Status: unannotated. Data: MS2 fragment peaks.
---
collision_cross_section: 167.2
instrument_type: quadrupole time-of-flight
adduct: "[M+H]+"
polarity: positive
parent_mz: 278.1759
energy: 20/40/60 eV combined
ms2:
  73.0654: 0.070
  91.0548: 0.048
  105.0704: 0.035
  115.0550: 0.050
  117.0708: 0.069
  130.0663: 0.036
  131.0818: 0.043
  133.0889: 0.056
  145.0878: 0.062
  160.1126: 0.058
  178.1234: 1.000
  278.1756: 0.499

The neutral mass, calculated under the [M+H]+ assumption, is 278.1759 - 1.0073 = 277.1686 Da.
The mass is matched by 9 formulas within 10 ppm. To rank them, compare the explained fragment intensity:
C16H23NO3 +3.0 ppm, 97%
C14H20FN5 -6.0 ppm, 93%
C9H20FN7O2 +8.6 ppm, 84%
C10H24N5O2P +6.7 ppm, 80%
C13H24FNO4 -1.1 ppm, 9%
Assigned: C16H23NO3; ppm error +3.0; rings + double bonds 6.
Main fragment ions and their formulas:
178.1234 C11H16NO+, loss of C5H8O2
160.1126 C11H14N+, loss of C5H10O3
145.0878 C7H13O3+, loss of C9H11N
117.0708 C9H9+, loss of C7H15NO3
73.0654 C4H9O+, loss of C12H15NO2
Answer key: 3-hydroxy-2,2-dimethyl-1-[2-(2-methylphenyl)morpholin-4-yl]propan-1-one (C16H23NO3); SMILES OCC(C)(C)C(=O)N1CCOC(c2ccccc2C)C1
